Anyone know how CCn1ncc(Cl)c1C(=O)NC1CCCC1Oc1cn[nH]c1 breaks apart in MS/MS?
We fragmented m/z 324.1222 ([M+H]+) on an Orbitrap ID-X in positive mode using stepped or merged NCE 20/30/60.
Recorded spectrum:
72.984 5
85.039 4 C3H5N2O+
128.985 65 C4H2ClN2O+
146.996 20
157.016 100 C6H6ClN2O+
174.043 7 C6H9ClN3O+
240.090 38 C11H15ClN3O+
324.122 6 C14H19ClN5O2+
